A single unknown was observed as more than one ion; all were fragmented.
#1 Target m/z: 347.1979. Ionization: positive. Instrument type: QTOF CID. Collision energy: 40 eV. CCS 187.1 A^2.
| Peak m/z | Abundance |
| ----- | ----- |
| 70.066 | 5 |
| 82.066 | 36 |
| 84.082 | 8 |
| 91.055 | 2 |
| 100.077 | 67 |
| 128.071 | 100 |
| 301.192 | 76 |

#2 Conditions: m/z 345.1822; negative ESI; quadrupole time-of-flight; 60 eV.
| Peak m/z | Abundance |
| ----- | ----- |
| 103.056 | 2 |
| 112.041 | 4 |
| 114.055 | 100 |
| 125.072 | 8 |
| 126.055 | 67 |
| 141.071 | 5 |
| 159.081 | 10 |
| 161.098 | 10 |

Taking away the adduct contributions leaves 346.1906 from 347.1979 as [M+H]+, 346.1895 from 345.1822 as [M-H]-.
Best-fit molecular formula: C19H26N2O4
Main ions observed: from the [M+H]+ precursor, 301.192 C18H25N2O2+, 128.071 C6H10NO2+, 100.077 C5H10NO+, 84.082 C5H10N+, 82.066 C5H8N+
Canonical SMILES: O=C(CN1CCCC1C(=O)O)NCC1(c2ccccc2)CCOCC1
